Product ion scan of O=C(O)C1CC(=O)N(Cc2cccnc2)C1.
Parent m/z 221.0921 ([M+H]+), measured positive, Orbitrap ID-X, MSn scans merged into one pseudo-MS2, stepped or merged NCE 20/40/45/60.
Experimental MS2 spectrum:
[(65.038,33)|(67.054,8)|(92.049,48) = C6H6N+|(93.057,27) = C6H7N+|(94.065,56) = C6H8N+|(157.076,15) = C10H9N2+|(203.081,13) = C11H11N2O2+|(221.092,100) = C11H13N2O3+]
